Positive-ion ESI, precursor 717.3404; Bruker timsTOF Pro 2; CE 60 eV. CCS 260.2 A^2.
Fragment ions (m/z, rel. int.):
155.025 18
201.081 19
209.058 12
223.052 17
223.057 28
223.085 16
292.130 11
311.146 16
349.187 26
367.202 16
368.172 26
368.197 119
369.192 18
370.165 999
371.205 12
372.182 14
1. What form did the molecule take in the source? [2M+Na]+
2. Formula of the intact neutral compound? C20H21N5O
3. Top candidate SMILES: O=C(NCc1ccc(C2CC2)cc1)Nc1cnn(Cc2ccccn2)c1
